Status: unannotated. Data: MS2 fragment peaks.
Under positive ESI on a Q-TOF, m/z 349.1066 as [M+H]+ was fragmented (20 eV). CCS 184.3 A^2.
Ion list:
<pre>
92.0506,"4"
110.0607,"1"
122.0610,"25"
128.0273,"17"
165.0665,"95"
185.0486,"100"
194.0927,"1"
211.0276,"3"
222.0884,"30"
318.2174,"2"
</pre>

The [M+H]+ assignment implies a neutral mass of 349.1066 - 1.0073 = 348.0993 Da.
For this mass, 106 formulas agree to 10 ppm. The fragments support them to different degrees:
C11H14F2N6O5 -0.1 ppm, 99%
C16H17ClN4O3 +1.2 ppm, 99%
C15H17N4O4P +1.7 ppm, 99%
C14H13FN6O4 +3.1 ppm, 99%
Candidates C16H17ClN4O3 and C11H14F2N6O5 share identical fragment coverage; final call C16H17ClN4O3 (+1.2 ppm, RDBE 10).
Sub-formulas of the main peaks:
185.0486 C8H10ClN2O+, loss of C8H8N2O2
165.0665 C8H9N2O2+, loss of C8H9ClN2O
128.0273 C6H7ClN+, loss of C10H11N3O3
122.0610 C7H8NO+, loss of C9H10ClN3O2
92.0506 C6H6N+, loss of C10H12ClN3O3
Proposed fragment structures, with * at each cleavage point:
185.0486 *NCC(=O)Nc1ccc(Cl)cc1
165.0665 *C(=O)NCc1cccnc1OC
128.0273 *Nc1ccc(Cl)cc1
122.0610 *Cc1cccnc1OC
Taken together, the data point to COc1ncccc1CNC(=O)NCC(=O)Nc1ccc(Cl)cc1 (C16H17ClN4O3).
